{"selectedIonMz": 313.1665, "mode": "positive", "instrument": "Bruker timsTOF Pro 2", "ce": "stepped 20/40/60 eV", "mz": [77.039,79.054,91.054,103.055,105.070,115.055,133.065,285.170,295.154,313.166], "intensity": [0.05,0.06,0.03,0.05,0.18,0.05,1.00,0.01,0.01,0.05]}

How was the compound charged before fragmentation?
[M+H]+
Give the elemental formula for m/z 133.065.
C9H9O+
Substructure-indicative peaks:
91.054 = benzyl/tropylium; 77.039 = phenyl
Write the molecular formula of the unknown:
C17H20N4O2
rdbe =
10
Substructures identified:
amide; benzene ring; piperidine
Deduced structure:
O=C(C1OCCc2ccccc21)N1CCCCC1c1nc[nH]n1
